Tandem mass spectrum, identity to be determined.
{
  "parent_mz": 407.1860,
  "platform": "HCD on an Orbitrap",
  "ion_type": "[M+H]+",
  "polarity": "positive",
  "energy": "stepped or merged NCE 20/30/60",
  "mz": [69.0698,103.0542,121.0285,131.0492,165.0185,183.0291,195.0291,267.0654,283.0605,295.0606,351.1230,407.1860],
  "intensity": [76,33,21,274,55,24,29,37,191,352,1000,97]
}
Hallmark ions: 69.0698 = prenyl cation
Which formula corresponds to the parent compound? C25H26O5
Degrees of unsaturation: 13
So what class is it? Isoflav-2-enes
How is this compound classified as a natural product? Shikimates and Phenylpropanoids / Isoflavonoids / Isoflavones
List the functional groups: phenol; benzene ring; prenyl
Deduced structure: c1(O)cc(O)c2c(=O)c(-c3ccc(O)c(CC=C(C)C)c3)coc2c1CC=C(C)C
Compound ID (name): isolupalbigenin
Anyone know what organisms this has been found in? Lupinus luteus, Ulex parviflorus, Ulex airensis, Erythrina vogelii and 1 more
